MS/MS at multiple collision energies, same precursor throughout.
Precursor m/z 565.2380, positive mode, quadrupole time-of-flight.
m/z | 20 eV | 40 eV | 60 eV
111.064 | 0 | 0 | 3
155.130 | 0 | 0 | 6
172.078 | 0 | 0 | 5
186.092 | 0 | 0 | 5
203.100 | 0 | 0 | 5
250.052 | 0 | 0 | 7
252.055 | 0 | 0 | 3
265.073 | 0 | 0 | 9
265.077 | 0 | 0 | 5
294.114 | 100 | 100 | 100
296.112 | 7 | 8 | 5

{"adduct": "[2M+Na]+", "formula": "C13H21NO3S", "smiles": "CNS(=O)(=O)c1cc(C(C)C)c(C)cc1OCC", "name": "2-ethoxy-N,4-dimethyl-5-(propan-2-yl)benzene-1-sulfonamide"}
